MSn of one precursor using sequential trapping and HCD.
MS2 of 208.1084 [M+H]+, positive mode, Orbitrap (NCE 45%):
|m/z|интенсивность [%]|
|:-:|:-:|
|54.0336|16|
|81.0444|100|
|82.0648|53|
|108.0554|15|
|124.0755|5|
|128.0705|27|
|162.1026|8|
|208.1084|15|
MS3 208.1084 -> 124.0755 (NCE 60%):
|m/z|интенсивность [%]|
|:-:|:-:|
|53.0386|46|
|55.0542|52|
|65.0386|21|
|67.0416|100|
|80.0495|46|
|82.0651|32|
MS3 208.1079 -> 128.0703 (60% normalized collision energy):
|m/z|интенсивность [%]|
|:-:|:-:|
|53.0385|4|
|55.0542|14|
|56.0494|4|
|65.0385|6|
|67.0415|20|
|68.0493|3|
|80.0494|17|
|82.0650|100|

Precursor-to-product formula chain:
C10H14N3O2+ -(C4H4N2)-> C6H10NO2+
{"formula": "C10H13N3O2", "smiles": "O=C(O)C1CCN(c2cnccn2)CC1"}
